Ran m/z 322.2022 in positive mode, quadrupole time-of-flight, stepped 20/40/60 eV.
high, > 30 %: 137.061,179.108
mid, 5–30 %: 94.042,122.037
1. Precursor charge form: [M+H]+
2. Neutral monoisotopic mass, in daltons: 321.1940
3. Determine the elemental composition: C18H27NO4
4. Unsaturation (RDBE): 6
5. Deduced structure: CCCOc1cc(CN2CCOC3(CCOC3)C2)ccc1OC
